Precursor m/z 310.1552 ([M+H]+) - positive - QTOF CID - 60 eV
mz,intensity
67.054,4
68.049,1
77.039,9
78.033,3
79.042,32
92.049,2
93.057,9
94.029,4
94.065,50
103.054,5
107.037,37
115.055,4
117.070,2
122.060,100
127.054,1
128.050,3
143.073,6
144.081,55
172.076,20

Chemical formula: C18H19N3O2
What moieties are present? amide; benzene ring; pyridine
Proposed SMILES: CCc1[nH]ccc1C(=O)NCc1cc2ccccc2n(C)c1=O
Name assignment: 2-ethyl-N-[(1-methyl-2-oxo-1,2-dihydroquinolin-3-yl)methyl]-1H-pyrrole-3-carboxamide
